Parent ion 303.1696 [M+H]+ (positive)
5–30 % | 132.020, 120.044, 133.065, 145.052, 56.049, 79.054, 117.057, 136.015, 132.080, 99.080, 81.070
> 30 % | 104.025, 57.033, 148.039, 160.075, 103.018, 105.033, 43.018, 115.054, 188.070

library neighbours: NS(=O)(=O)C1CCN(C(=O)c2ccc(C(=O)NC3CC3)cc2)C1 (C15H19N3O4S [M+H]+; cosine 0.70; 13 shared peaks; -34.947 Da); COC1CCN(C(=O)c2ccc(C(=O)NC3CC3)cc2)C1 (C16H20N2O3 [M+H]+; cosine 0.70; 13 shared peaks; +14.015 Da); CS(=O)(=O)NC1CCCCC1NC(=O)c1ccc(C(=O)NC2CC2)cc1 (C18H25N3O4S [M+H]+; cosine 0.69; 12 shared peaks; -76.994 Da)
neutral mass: 302.1630
formula: C17H22N2O3
fragments: 188.070 C11H10NO2+, 160.075 C10H10NO+, 148.039 C8H6NO2+, 105.033 C7H5O+, 104.025 C7H4O+, 103.018 C7H3O+, 57.033 C3H5O+, 43.018 C2H3O+
smiles: C(=O)(NC1(C)CCCOC1)c1ccc(C(=O)NC2CC2)cc1
name: N1-cyclopropyl-N4-(3-methyloxan-3-yl)benzene-1,4-dicarboxamide
instrument: Orbitrap ID-X
collision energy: NCE 60%
